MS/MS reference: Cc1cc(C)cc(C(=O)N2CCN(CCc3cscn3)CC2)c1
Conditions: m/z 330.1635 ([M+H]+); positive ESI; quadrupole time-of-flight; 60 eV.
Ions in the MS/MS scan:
77.0391 <26%>, 79.0547 <30%>, 103.0546 <24%>
105.0703 <100%>, 133.0652 <25%>
Ion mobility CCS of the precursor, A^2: 187.1
